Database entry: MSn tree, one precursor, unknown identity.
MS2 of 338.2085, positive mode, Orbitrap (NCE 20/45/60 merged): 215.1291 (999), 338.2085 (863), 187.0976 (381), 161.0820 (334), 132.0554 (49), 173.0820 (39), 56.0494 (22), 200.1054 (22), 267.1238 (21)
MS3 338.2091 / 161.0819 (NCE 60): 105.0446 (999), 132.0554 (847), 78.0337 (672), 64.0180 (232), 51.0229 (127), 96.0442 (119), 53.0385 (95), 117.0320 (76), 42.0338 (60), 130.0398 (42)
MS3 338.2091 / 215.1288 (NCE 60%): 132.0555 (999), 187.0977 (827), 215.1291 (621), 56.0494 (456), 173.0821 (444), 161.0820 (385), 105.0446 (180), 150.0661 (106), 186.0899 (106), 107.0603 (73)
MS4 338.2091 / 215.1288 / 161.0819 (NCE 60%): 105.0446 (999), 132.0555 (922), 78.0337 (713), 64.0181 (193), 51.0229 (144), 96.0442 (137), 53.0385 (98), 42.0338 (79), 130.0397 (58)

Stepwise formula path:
C18H24N7+, minus C10H15N3 gives C8H9N4+
C18H24N7+, minus C6H9N3 gives C12H15N4+, minus C4H6 gives C8H9N4+
Adduct	[M+H]+
Formula	C18H23N7
Name	N,5-dimethyl-N-(1-{7-methyl-7H-pyrrolo[2,3-d]pyrimidin-4-yl}piperidin-3-yl)pyrimidin-2-amine
Smiles	Cc1cnc(N(C)C2CCCN(c3ncnc4c3ccn4C)C2)nc1
